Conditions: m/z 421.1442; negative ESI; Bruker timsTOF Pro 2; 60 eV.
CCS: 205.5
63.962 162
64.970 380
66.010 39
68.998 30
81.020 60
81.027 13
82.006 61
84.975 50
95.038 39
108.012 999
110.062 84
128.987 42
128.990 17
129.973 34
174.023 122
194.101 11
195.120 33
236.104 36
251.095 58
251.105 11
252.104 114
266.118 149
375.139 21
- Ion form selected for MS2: [M+HCOO]-
- What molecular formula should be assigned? C19H24N2O4S
- Compound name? 5-(dimethylsulfamoyl)-N-[1-(5,6,7,8-tetrahydronaphthalen-2-yl)ethyl]furan-3-carboxamide
- Report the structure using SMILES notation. c12cc(C(C)NC(=O)c3coc(S(=O)(=O)N(C)C)c3)ccc1CCCC2
